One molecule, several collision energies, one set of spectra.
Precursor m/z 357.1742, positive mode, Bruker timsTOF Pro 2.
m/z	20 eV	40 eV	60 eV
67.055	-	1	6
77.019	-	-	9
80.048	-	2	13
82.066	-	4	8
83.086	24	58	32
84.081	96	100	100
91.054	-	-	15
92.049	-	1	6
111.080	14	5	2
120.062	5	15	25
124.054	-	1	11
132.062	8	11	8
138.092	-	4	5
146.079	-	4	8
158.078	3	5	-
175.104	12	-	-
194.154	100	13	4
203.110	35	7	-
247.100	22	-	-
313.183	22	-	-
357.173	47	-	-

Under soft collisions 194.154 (C12H20NO+) leads; under hard collisions 84.081 (C5H10N+) leads.
ADDUCT: [M+H]+
FORMULA: C16H22F2N4O3
SMILES: CC1(C)CC(C(=O)N2CCC(n3nnc(C(=O)O)c3C(F)F)CC2)C1
NAME: 5-(difluoromethyl)-1-[1-(3,3-dimethylcyclobutanecarbonyl)piperidin-4-yl]-1H-1,2,3-triazole-4-carboxylic acid
